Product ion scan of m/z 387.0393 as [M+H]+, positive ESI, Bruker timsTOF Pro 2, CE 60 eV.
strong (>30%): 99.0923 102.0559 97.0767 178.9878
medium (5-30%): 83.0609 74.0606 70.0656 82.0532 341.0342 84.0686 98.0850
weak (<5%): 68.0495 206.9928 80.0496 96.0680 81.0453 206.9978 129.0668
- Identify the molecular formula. C13H14ClF3N2O4S
- Elucidated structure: O=C(O)CN1CCN(S(=O)(=O)c2ccc(Cl)c(C(F)(F)F)c2)CC1
- What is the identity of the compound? 2-{4-[4-chloro-3-(trifluoromethyl)benzenesulfonyl]piperazin-1-yl}acetic acid
